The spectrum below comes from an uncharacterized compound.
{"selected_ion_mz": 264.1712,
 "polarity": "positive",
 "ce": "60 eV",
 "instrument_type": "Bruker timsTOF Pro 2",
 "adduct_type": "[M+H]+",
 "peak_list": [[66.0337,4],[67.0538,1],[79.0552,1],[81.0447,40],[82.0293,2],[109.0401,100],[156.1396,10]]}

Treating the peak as [M+H]+ leaves a neutral of 264.1712 - 1.0073 = 263.1639 Da.
Mass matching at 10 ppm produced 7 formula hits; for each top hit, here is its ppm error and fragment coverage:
C7H21N9S -0.5 ppm, 94%
C14H21N3O2 +2.1 ppm, 100%
C12H26NO3P -4.2 ppm, 96%
Formula C14H21N3O2 matches the most product ion signal (+2.1 ppm, 6 rings plus double bonds).
Interpreting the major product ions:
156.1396 C9H18NO+, loss of C5H4N2O
109.0401 C5H5N2O+, loss of C9H17NO
81.0447 C4H5N2+, loss of C10H17NO2
66.0337 C4H4N+, loss of C10H18N2O2
Fragment-to-structure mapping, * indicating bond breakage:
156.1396 *N1CCC2(CCOCC2)CC1
109.0401 *C(=O)c1c[nH]c(C)n1
81.0447 *c1c[nH]c(C)n1
The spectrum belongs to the C14H21N3O2 compound Cc1nc(C(=O)N2CCC3(CCOCC3)CC2)c[nH]1.
